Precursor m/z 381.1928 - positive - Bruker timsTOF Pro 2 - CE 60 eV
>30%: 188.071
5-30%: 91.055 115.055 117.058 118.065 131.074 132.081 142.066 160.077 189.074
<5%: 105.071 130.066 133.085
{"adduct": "[M+H]+", "candidate_formulas": "C21H24N4O3 (+1.8 ppm), C10H26F2N6O7 (+6.4 ppm), C26H24N2O (-8.8 ppm); 68 CHNOPSFCl formulas within 10 ppm", "formula": "C21H24N4O3", "diagnostic_ions": "91.055 = benzyl/tropylium", "smiles": "CN1C(=O)CCc2cc(C(=O)NCc3cccc(N4CCOCC4)n3)ccc21", "name": "1-methyl-N-{[6-(morpholin-4-yl)pyridin-2-yl]methyl}-2-oxo-1,2,3,4-tetrahydroquinoline-6-carboxamide"}
